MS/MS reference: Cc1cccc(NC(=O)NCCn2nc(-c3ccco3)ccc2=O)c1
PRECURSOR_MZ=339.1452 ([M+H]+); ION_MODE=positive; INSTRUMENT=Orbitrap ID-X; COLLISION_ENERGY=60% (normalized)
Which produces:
**BIG PEAKS** 189.0657
**MID-SIZE PEAKS** 80.0491; 108.0440; 108.0804; 120.0440; 133.0757; 148.0390; 161.0707; 163.0500
**SMALL PEAKS** 80.0127; 92.0491
